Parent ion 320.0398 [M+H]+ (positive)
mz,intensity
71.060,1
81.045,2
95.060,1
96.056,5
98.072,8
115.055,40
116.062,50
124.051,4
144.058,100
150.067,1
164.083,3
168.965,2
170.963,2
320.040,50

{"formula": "C14H14BrN3O", "fragments": "144.058 C8H6N3+; 124.051 C5H6N3O+; 116.062 C9H8+; 115.055 C9H7+; 98.072 C4H8N3+; 96.056 C4H6N3+", "smiles": "c1(Br)ccc(C2CC2C(=O)Nc2cnn(C)c2)cc1", "instrument": "Bruker timsTOF Pro 2", "collision_energy": "20/40/60 eV combined", "ccs": "179.3"}
